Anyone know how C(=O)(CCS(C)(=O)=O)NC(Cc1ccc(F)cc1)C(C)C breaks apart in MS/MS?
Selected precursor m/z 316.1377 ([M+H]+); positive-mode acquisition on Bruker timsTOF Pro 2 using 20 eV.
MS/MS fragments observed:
high [30-100%]: m/z 316.139 [C15H23FNO3S+], 152.038 [C4H10NO3S+], 135.012 [C4H7O3S+], 109.045 [C7H6F+]
mid [5-30%]: m/z 236.145 [C14H19FNO+], 182.135 [C11H17FN+], 165.108 [C11H14F+], 123.061 [C8H8F+]
low [0-5%]: m/z 73.029
